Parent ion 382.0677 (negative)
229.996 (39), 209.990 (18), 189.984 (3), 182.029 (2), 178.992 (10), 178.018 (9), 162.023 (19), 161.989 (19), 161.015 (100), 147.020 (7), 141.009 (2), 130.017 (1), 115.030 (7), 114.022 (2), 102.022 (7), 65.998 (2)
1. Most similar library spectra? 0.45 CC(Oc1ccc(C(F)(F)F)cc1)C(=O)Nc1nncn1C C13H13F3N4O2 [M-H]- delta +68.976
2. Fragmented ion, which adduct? [M-H]-
3. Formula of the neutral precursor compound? C16H15F2N3O4S
4. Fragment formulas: 178.992 C7H3N2O2S-, 161.989 C7H2N2OS-, 161.015 C8H2FN2O-
5. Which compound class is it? Organoheterocyclic compounds > Benzimidazoles > Sulfinylbenzimidazoles
6. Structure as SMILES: COc1ccnc(C[S+]([O-])c2nc3ccc(OC(F)F)cc3[nH]2)c1OC
7. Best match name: pantoprazole
8. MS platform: Orbitrap ID-X
9. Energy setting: NCE 60%
